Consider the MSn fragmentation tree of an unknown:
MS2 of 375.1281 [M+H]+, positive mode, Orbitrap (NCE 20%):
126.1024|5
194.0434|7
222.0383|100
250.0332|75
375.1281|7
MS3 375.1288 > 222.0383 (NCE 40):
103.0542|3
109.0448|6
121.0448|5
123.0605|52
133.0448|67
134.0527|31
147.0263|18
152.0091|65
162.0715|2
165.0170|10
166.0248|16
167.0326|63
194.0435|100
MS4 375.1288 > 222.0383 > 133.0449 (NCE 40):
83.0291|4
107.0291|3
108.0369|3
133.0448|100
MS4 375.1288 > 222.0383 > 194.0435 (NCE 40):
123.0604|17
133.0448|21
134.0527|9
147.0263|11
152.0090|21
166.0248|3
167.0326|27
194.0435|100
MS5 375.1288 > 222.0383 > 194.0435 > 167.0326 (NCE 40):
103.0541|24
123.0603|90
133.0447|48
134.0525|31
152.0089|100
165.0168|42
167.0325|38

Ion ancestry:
C18H20FN4O2S+ -(C7H11N3O)-> C11H9FNOS+ -(CO)-> C10H9FNS+ -(CHN)-> C9H8FS+
formula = C18H19FN4O2S
smiles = CCc1nn(C)cc1NC(=O)Cn1c(-c2ccc(F)cc2)c(C)sc1=O
